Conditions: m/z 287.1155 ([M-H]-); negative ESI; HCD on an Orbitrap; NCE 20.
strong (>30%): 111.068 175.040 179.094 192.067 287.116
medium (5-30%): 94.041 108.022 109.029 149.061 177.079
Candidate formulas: C14H16N4O3 (+1.9 ppm), C11H17FN4O4 (-2.1 ppm), C12H18F2N4S (+2.6 ppm), C11H20ClF3N2O (+4.0 ppm); 15 CHNOPSFCl formulas within 5 ppm
Best-fit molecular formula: C14H16N4O3
Detected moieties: amide, benzene ring
Enter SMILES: CC(NC(=O)C1Oc2ccccc2OC1C)c1ncn[nH]1
